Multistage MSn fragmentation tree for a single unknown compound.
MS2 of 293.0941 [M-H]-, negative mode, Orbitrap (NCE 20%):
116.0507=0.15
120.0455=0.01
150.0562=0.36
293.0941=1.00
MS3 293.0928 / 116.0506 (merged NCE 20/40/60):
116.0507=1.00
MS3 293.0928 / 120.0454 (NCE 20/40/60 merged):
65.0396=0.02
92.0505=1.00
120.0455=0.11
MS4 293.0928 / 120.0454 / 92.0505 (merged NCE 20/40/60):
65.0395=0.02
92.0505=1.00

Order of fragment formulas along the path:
C17H13N2O3-, minus C9H7NO3 gives C8H6N-
C17H13N2O3-, minus C10H7NO2 gives C7H6NO-, minus CO gives C6H6N-
formula	C17H14N2O3
smiles	COC(=O)c1ccccc1NC(=O)c1c[nH]c2ccccc12
name	Cephalandole B
